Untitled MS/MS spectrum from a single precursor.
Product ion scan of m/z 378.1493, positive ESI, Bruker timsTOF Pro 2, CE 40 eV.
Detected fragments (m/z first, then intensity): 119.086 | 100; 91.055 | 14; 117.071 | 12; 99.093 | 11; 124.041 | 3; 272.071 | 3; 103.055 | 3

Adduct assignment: [M+H]+
Elemental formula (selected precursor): C18H24N3O4S+
Determine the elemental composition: C18H23N3O4S
What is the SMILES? Cc1ccc(CCN2CCN(S(=O)(=O)c3ccc(C(N)=O)o3)CC2)cc1
What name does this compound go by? 5-({4-[2-(4-methylphenyl)ethyl]piperazin-1-yl}sulfonyl)furan-2-carboxamide
